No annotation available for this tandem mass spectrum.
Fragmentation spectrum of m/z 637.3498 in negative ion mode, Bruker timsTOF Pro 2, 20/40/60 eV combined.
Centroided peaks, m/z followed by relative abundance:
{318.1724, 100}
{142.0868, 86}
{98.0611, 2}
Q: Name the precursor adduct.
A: [2M-H]-
Q: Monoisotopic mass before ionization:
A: 319.1784
Q: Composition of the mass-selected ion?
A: C36H49N2O8-
Q: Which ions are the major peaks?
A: 318.1724 C18H24NO4-; 142.0868 C7H12NO2-
Q: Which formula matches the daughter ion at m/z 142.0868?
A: C7H12NO2-
Q: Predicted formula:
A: C18H25NO4
Q: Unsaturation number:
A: 7
Q: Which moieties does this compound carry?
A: carboxylic acid, amide, benzene ring
Q: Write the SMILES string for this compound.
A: c1(C(CC)(CNC(=O)C2CCOC(C)C2)C(=O)O)ccccc1
